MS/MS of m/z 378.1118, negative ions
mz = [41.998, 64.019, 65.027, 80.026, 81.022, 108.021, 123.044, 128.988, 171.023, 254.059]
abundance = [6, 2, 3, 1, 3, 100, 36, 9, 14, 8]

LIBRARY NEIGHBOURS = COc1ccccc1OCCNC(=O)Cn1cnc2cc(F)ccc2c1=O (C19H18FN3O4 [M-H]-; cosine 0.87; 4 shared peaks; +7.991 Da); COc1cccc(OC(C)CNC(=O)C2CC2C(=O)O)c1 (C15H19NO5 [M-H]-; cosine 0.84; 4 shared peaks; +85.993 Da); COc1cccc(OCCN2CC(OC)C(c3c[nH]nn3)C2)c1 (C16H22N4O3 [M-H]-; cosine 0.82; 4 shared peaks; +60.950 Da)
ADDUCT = [M-H]-
NEUTRAL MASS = 379.1202
CANDIDATE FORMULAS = C15H18ClF4N5 (+1.0 ppm), C20H17F4NO2 (-1.2 ppm), C15H23FNO7P (-1.4 ppm), C17H21N3O5S (-2.9 ppm); 62 CHNOPSFCl formulas within 5 ppm
FORMULA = C17H21N3O5S
FRAGMENTS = 254.059 C10H12N3O3S-, 171.023 C6H7N2O2S-, 128.988 C4H3NO2S-, 41.998 CNO-
DIAGNOSTIC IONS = 41.998 = cyanate
SMILES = COc1ccccc1OCCNS(=O)(=O)c1cc2n(c1)CCCNC2=O
INSTRUMENT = Orbitrap ID-X, MSn scans merged into one pseudo-MS2
COLLISION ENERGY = stepped or merged NCE 15/20/40/60
